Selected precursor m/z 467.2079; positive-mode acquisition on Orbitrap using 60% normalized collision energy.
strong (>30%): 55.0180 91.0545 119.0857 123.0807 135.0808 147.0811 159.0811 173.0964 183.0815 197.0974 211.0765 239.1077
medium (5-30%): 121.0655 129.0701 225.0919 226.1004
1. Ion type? [M+H]+
2. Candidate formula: C27H30O7
3. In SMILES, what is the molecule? COC(=O)CC1C2(C)C3=C(C)C(c4ccoc4)CC3OC2C2OC(=O)C3(C)C=CC(=O)C1(C)C23
4. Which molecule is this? Nimbolide
